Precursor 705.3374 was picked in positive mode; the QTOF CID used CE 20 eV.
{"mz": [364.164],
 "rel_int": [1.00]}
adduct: [2M+Na]+
formula: C19H23N3O3
fragments: 364.164 C19H23N3NaO3+
